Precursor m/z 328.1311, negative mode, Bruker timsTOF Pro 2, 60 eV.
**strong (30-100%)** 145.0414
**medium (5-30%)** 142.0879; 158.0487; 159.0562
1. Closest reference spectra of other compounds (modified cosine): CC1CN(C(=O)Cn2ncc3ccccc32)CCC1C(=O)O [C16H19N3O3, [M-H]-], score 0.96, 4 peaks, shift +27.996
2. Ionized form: [M-H]-
3. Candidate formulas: C12H22F3N3O2S (-0.3 ppm), C14H20FN3O5 (-1.0 ppm), C17H19N3O4 (+2.5 ppm); 47 CHNOPSFCl formulas within 10 ppm
4. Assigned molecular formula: C17H19N3O4
5. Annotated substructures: carboxylic acid, amide, benzene ring, pyrimidine
6. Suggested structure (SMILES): C(C(=O)NC1(C(=O)O)CCCCC1)n1cnc2ccccc2c1=O
7. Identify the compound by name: 1-[2-(4-oxo-3,4-dihydroquinazolin-3-yl)acetamido]cyclohexane-1-carboxylic acid
